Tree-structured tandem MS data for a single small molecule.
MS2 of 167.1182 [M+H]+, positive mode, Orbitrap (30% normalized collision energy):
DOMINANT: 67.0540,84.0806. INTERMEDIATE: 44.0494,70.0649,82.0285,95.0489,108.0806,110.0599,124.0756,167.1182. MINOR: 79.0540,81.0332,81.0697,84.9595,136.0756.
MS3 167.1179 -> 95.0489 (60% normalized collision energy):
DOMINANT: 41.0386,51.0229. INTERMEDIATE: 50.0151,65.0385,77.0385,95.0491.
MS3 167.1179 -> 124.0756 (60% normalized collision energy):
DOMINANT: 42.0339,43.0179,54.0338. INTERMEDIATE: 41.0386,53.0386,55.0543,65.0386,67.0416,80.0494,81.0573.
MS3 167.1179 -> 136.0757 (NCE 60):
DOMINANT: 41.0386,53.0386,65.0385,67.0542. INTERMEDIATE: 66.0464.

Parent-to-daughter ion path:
C9H15N2O+ -(C3H8N2)-> C6H7O+
C9H15N2O+ -(C2H5N)-> C7H10NO+
C9H15N2O+ -(CH5N)-> C8H10NO+
Which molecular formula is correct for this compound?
C9H14N2O
Chemical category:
Organic nitrogen compounds > Organonitrogen compounds > Amines
Resolved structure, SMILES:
Cc1cc(C2CCCN2C)on1
